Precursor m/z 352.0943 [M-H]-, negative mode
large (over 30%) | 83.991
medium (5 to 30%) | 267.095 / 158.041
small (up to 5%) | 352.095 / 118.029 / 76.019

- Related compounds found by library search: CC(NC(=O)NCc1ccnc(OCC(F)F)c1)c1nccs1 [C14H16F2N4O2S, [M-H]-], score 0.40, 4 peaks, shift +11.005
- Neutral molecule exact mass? 353.1010
- Which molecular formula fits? C16H17F2N3O2S
- SMILES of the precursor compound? O=C(NC1(c2nccs2)CCCC1)c1ccc(OCC(F)F)nc1
- Instrument: Bruker timsTOF Pro 2
- Collision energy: 40 eV
- CCS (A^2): 184.1
